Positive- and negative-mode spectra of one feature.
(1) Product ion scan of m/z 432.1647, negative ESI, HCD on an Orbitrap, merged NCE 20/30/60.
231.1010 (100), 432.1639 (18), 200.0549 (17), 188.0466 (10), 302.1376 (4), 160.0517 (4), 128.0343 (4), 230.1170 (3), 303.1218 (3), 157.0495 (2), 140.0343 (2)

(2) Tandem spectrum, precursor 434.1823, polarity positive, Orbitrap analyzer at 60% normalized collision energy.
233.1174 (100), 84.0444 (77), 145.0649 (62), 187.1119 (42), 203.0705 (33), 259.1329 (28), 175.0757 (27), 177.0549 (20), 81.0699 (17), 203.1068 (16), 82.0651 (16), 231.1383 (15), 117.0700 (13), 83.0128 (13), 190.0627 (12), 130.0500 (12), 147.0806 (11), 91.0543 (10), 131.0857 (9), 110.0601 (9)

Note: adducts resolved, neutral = 433.1720 from 432.1647 as [M-H]-, 433.1750 from 434.1823 as [M+H]+.
Which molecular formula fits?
C22H27NO8
Peak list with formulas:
from the [M+H]+ precursor, 233.1174 C14H17O3+, 203.0705 C12H11O3+, 187.1119 C13H15O+, 145.0649 C10H9O+, 84.0444 C4H6NO+
Elucidated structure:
CCCCc1cc(=O)oc2c(C)c(OC(C)C(=O)NC(CCC(=O)O)C(=O)O)ccc12
What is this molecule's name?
EiM07-16994
